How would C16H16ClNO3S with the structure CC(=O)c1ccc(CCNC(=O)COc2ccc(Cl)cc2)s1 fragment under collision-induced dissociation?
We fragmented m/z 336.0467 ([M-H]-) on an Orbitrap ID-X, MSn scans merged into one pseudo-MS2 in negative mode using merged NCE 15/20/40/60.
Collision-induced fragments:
[123.9986,2]; [126.0116,100]; [126.9955,2] <C6H4ClO->; [139.0218,10] <C7H7OS->; [184.0165,42] <C8H7ClNO2->
